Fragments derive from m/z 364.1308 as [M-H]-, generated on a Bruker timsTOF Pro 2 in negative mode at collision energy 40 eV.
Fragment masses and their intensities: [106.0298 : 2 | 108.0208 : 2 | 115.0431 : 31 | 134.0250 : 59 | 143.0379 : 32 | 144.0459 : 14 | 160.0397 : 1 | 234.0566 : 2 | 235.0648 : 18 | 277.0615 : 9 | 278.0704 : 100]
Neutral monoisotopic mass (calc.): 365.1376
Give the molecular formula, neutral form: C20H19N3O4
Major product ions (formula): 277.0615 C16H9N2O3-; 144.0459 C9H6NO-; 143.0379 C9H5NO-; 134.0250 C7H4NO2-; 115.0431 C8H5N-
Functional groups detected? amide, benzene ring, pyridine
What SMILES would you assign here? CN(C)C(=O)COc1ccc(NC(=O)c2cc3ccccc3c(=O)[nH]2)cc1
